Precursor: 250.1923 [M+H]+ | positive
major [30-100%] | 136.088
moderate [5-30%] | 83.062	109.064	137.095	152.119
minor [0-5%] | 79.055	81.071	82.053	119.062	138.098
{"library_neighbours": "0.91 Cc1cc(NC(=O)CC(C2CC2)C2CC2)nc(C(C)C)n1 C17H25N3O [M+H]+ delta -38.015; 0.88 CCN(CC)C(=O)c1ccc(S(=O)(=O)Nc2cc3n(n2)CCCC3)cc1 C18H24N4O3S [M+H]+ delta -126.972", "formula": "C14H23N3O", "smiles": "C(CC(C)C)C(=O)Nc1cc(C)nc(C(C)C)n1", "name": "4-methyl-N-[6-methyl-2-(propan-2-yl)pyrimidin-4-yl]pentanamide", "instrument": "Bruker timsTOF Pro 2", "collision_energy": "60 eV"}
